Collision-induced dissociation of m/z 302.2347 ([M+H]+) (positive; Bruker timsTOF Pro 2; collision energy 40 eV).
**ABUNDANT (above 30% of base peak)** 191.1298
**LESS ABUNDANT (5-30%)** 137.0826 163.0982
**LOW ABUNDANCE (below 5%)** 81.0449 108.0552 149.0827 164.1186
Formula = C17H27N5
Smiles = CNc1cc(N2CCCC2CNCC2CC=CCC2)ncn1
Name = 6-[2-({[(cyclohex-3-en-1-yl)methyl]amino}methyl)pyrrolidin-1-yl]-N-methylpyrimidin-4-amine
